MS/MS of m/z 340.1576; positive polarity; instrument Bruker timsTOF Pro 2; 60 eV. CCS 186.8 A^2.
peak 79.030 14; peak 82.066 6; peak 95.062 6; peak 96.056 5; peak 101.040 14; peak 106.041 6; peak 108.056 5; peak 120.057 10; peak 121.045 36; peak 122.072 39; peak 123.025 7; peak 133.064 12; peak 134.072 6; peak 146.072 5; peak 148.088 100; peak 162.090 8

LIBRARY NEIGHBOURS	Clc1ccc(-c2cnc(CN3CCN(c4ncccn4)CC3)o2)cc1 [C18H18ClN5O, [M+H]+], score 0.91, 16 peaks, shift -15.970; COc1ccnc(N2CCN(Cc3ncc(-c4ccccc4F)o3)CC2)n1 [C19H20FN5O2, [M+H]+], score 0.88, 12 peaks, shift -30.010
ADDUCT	[M+H]+
NEUTRAL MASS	339.1495
FORMULA	C18H18FN5O
GROUPS	tertiary amine; benzene ring; piperazine; pyrimidine; aryl fluoride
SMILES	Fc1cccc(-c2cnc(CN3CCN(c4ncccn4)CC3)o2)c1
